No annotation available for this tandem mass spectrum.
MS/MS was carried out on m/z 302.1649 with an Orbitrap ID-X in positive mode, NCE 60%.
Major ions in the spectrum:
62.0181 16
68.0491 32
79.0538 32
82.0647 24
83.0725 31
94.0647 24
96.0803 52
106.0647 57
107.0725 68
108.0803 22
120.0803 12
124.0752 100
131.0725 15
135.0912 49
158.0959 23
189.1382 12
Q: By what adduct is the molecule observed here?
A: [M+H]+
Q: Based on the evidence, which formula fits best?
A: C17H20FN3O
Q: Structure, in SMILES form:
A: Cc1cccc(CN2CCC(COc3ccc(F)cn3)C2)n1
